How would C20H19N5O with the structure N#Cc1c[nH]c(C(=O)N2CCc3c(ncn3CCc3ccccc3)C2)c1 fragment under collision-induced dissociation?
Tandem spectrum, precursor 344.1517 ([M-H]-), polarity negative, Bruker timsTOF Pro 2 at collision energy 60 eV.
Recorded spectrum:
Tall (30-100%) | 90.023	91.031
Medium (5-30%) | 89.014	116.025	118.017	120.057	134.035	146.036
Collision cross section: 181.4
